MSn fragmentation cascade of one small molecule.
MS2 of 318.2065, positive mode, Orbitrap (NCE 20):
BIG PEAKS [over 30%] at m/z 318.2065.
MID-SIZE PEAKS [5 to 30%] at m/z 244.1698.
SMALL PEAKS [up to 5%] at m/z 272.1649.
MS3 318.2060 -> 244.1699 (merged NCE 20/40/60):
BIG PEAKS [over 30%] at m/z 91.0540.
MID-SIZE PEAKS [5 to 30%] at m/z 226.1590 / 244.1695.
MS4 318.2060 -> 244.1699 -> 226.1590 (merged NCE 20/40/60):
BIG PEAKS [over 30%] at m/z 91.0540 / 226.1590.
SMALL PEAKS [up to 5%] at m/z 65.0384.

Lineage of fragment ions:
C19H28NO3+ -(C3H6O2)-> C16H22NO+ -(H2O)-> C16H20N+
adduct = [M+H]+
formula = C19H27NO3
smiles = CCOC(=O)C12CCC(O)CC1CCN(Cc1ccccc1)C2
